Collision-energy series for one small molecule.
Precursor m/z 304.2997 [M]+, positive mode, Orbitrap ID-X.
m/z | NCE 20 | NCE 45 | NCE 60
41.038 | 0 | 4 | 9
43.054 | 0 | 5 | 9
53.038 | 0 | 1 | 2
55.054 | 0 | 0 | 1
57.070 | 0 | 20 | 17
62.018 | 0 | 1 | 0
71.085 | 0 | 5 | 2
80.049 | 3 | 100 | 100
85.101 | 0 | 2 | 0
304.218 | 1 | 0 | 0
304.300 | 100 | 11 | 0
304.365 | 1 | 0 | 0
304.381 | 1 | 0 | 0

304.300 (C21H38N+) is most intense at low collision energy but is overtaken by 80.049 (C5H6N+) at high collision energy.
Question: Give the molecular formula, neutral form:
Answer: C21H38N+
Question: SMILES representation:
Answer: CCCCCCCCCCCCCCCC[n+]1ccccc1
Question: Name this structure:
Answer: Cetylpyridinium
